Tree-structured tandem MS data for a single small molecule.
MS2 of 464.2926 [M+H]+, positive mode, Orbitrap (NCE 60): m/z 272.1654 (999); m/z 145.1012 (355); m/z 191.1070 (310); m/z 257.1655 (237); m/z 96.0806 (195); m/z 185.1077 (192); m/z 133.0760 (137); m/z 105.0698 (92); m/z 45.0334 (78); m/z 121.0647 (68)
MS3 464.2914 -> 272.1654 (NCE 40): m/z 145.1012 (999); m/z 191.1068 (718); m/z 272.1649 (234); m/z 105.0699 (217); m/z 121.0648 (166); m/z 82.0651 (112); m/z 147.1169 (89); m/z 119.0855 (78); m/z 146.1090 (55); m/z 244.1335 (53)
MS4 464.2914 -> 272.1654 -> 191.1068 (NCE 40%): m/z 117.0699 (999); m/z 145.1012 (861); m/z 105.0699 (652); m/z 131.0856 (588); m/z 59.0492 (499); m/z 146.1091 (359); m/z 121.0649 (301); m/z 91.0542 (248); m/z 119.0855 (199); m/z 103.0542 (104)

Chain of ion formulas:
C28H38N3O3+ -(C11H16N2O)-> C17H22NO2+ -(C5H7N)-> C12H15O2+
{"formula": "C28H37N3O3", "smiles": "CCOCCn1c(C2CCN(CCc3ccc(C(C)(C)C(=O)O)cc3)CC2)nc2ccccc21", "name": "Bilastine"}
